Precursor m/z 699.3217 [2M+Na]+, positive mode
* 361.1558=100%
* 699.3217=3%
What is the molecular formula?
C17H26N2O3S
What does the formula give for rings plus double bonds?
6
MS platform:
Bruker timsTOF Pro 2
CE:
20 eV
CCS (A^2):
262.0
